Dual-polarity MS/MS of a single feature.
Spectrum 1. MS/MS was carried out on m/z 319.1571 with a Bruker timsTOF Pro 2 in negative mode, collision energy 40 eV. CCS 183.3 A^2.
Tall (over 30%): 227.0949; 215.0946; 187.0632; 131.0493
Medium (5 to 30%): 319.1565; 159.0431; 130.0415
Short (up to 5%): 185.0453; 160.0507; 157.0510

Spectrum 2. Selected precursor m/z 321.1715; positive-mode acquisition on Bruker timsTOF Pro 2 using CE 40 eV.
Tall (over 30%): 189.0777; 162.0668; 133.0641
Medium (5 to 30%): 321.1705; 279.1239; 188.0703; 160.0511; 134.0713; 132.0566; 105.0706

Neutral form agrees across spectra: 320.1644 from 319.1571 as [M-H]-, 320.1642 from 321.1715 as [M+H]+.
From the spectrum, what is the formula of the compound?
C19H20N4O
Can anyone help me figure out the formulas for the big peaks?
from the [M+H]+ precursor, 189.0777 C9H9N4O+; 162.0668 C8H8N3O+; 160.0511 C8H6N3O+; 134.0713 C7H8N3+; 133.0641 C9H9O+
Identify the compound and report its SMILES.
C=CCN(CCc1ccccc1)C(=O)c1cnc2[nH]c(C)nc2c1
